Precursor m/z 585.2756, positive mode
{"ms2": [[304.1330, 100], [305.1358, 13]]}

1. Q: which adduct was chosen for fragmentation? [2M+Na]+
2. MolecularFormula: C15H20FNO3
3. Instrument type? Bruker timsTOF Pro 2
4. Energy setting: 40 eV
5. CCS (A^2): 234.1
